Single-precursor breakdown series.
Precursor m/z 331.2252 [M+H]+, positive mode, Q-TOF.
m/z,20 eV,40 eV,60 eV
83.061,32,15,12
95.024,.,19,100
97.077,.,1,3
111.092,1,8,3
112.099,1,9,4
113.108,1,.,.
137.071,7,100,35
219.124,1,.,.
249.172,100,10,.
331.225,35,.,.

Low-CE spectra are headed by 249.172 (C13H21N4O+); high-CE spectra are headed by 95.024 (C4H3N2O+).
Determine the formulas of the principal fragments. 249.172 C13H21N4O+; 137.071 C7H9N2O+; 95.024 C4H3N2O+; 83.061 C4H7N2+. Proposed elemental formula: C17H26N6O. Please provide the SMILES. CCCn1cc(C(=O)N2CCN(CC)C(c3nccn3C)C2)cn1.
